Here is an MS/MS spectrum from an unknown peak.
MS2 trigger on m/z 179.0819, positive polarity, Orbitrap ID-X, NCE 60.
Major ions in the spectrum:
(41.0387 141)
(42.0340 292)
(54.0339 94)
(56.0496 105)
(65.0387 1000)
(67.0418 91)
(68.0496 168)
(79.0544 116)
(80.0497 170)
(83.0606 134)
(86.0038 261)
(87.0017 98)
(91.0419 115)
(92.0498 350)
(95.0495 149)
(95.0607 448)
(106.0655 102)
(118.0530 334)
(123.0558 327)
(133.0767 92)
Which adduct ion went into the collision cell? [M+H-H2O]+. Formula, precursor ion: C9H11N2O2+. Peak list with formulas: 118.0530 C7H6N2+; 95.0607 C5H7N2+; 92.0498 C6H6N+. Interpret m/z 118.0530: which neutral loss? C2H5O2. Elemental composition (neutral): C9H12N2O3. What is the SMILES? Cn1cc(C(=O)O)c(C2CCOC2)n1.
